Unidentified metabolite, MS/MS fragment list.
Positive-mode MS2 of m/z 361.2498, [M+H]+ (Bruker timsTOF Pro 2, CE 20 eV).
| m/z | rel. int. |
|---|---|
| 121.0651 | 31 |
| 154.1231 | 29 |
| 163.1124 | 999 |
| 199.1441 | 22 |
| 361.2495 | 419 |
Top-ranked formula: C21H32N2O3. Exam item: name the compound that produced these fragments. N-[1-(4-methoxyphenyl)-2-methylpropyl]-2-{6-oxa-9-azaspiro[4.5]decan-9-yl}acetamide. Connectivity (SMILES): COc1ccc(C(NC(=O)CN2CCOC3(CCCC3)C2)C(C)C)cc1.
